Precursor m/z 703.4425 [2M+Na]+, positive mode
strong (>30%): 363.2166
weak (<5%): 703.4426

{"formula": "C20H28N4O", "instrument": "Bruker timsTOF Pro 2", "collision_energy": "20 eV", "ccs": "267.0"}
